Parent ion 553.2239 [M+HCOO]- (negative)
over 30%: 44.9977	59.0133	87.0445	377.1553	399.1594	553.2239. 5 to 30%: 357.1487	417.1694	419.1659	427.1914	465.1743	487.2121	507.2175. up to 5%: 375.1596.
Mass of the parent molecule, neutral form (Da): 508.2273. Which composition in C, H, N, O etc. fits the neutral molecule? C27H34F2O7. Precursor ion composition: C28H35F2O9-. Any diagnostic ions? 59.0133 = acetate or sugar cross-ring ion. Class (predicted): Pregnane steroids. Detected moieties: ester, ketone, alcohol, steroid-type tetracycle. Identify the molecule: difluprednate. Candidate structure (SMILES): CCCC(=O)OC1(C(=O)COC(C)=O)CCC2C3CC(F)C4=CC(=O)C=CC4(C)C3(F)C(O)CC21C. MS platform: Orbitrap ID-X. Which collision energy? NCE 20%.
